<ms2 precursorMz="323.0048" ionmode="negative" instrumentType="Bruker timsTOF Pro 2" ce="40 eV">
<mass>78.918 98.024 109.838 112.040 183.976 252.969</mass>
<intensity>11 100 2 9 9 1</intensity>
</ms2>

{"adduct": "[M-H]-", "precursor_ion": "C13H12BrN2O3-", "fragments": "183.976 C7H7BrN-, 112.040 C5H6NO2-, 98.024 C4H4NO2-, 78.918 Br-", "diagnostic_ions": "78.918 = bromide", "formula": "C13H13BrN2O3", "rdbe": "8", "name": "N-(4-bromo-3-methylphenyl)-2-(2,5-dioxopyrrolidin-1-yl)acetamide", "smiles": "Cc1cc(NC(=O)CN2C(=O)CCC2=O)ccc1Br"}
